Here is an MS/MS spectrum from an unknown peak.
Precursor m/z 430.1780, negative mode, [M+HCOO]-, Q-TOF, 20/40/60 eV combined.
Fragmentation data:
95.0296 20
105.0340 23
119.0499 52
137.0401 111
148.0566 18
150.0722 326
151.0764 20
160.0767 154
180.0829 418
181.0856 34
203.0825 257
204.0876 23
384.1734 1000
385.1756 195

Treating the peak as [M+HCOO]- leaves a neutral of 430.1780 - 44.9982 = 385.1798 Da.
Mass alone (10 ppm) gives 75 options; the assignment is C21H24FN3O3, error -1.0 ppm, RDBE 11.
Candidate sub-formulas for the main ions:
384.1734 C21H23FN3O3-, loss of formic acid from the adduct (CH2O2)
203.0825 C11H11N2O2-, loss of C11H14FNO3
180.0829 C10H11FNO-, loss of C12H14N2O4
160.0767 C10H10NO-, loss of C12H15FN2O4
150.0722 C9H9FN-, loss of C13H16N2O5
119.0499 C8H7O-, loss of C14H18FN3O4
Fragment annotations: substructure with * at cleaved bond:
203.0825 *C(=O)NCc1ccnc(OCC2CC2)c1
180.0829 *N1CCOC(c2ccc(F)cc2)C1
160.0767 *Cc1ccnc(OCC2CC2)c1
Match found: C21H24FN3O3 / O(CC1CC1)c1cc(CNC(=O)N2CCOC(c3ccc(F)cc3)C2)ccn1
